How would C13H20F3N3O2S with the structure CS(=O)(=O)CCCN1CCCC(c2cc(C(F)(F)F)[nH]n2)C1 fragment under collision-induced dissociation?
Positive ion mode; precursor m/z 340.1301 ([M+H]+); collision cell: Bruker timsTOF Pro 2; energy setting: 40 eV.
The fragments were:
65.006 : 5 (CH5OS+) / 121.032 : 88 (C4H9O2S+) / 123.028 : 6 / 189.064 : 8 (C8H8F3N2+) / 190.090 : 5 (C8H16NO2S+) / 203.080 : 5 (C9H10F3N2+) / 218.091 : 27 (C9H11F3N3+) / 232.106 : 100 (C10H13F3N3+) / 260.137 : 30 (C12H17F3N3+) / 338.114 : 4 / 340.131 : 55 (C13H21F3N3O2S+)
